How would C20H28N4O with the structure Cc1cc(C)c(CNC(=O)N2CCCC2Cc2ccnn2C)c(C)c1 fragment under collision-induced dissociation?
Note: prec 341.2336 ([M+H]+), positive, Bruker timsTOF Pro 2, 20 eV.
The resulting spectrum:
m/z RelativeIntensity Ion
70.066 6 C4H8N+
97.077 7 C5H9N2+
109.076 2 C6H9N2+
133.102 100 C10H13+
166.134 17 C9H16N3+
178.134 17
192.113 49 C10H14N3O+
209.140 4 C10H17N4O+
221.140 30 C11H17N4O+
341.234 31 C20H29N4O+
